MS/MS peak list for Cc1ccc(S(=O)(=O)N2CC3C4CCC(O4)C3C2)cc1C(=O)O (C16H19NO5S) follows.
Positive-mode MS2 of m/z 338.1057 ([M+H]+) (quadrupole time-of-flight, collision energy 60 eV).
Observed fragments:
INTENSE (>30%): 77.040 [C6H5+] / 79.055 [C6H7+] / 135.045 [C8H7O2+]. MODERATE (5-30%): 80.050 [C5H6N+] / 82.066 [C5H8N+] / 91.055 [C7H7+] / 107.049 [C7H7O+] / 120.081 [C8H10N+].
Collision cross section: 174.6
